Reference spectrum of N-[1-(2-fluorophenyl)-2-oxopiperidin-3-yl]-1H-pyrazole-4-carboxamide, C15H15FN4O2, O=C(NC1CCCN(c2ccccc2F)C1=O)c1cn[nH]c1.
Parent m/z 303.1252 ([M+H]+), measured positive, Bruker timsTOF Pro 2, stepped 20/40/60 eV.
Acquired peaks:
moz:209.109 height:100.0 assignment:C11H14FN2O+
moz:164.088 height:78.2 assignment:C10H11FN+
moz:95.025 height:43.4
moz:303.126 height:27.0 assignment:C15H16FN4O2+
moz:285.115 height:22.8 assignment:C15H14FN4O+
moz:122.041 height:12.3 assignment:C7H5FN+
moz:191.099 height:11.5 assignment:C11H12FN2+
moz:192.086 height:6.3
moz:124.057 height:5.2 assignment:C7H7FN+
moz:70.066 height:3.3 assignment:C4H8N+
CCS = 169.1
